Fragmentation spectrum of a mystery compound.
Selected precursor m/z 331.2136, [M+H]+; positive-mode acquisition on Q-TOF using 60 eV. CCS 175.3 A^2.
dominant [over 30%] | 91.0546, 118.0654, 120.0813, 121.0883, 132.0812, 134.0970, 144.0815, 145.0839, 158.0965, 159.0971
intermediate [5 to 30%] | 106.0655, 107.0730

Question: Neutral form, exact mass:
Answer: 330.2056
Question: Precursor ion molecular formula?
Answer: C18H27N4O2+
Question: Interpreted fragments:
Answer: 158.0965 C11H12N+; 144.0815 C10H10N+; 134.0970 C9H12N+; 132.0812 C9H10N+; 121.0883 C8H11N+; 120.0813 C8H10N+; 118.0654 C8H8N+; 91.0546 C7H7+
Question: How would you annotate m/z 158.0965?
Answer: C11H12N+
Question: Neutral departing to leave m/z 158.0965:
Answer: C7H15N3O2
Question: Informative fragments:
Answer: 91.0546 = benzyl/tropylium
Question: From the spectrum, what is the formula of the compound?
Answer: C18H26N4O2
Question: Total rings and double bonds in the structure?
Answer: 8
Question: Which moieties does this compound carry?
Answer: lactam, aniline nitrogen, urea, benzene ring
Question: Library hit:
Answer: 3-ethyl-1-methyl-N-(1-methyl-2-oxopyrrolidin-3-yl)-2,3,4,5-tetrahydro-1H-1,4-benzodiazepine-4-carboxamide
Question: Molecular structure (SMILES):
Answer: CCC1CN(C)c2ccccc2CN1C(=O)NC1CCN(C)C1=O
